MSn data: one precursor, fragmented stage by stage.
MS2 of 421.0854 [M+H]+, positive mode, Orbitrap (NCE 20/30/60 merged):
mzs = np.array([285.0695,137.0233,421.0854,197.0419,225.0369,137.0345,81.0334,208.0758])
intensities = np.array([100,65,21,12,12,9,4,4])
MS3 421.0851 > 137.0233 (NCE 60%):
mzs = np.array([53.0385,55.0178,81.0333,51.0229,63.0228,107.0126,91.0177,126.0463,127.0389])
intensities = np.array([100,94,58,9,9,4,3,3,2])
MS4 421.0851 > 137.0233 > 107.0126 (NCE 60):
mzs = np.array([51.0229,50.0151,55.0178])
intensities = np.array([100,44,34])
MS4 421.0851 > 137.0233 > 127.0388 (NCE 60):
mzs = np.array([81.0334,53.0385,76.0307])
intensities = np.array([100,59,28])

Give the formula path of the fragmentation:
C22H17N2O5S+ -(C15H12N2O2S)-> C7H5O3+ -(CH2O)-> C6H3O2+
formula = C22H16N2O5S
smiles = O=C(Nc1nc(-c2ccc(O)c(O)c2)c(-c2ccccc2)s1)c1ccc(O)c(O)c1
name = COH29
